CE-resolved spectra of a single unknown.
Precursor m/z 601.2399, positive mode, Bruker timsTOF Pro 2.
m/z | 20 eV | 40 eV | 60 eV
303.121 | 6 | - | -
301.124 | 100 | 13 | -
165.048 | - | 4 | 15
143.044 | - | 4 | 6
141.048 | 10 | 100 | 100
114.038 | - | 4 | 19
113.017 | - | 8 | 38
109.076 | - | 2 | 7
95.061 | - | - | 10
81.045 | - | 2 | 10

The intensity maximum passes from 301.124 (C14H17N6S+) at low energy to 141.048 (C6H9N2S+) at high energy.
1. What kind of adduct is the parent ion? [2M+H]+
2. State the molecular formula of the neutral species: C14H16N6S
3. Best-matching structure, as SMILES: Cc1ccc(-n2nnnc2SCCCc2cn[nH]c2)cc1
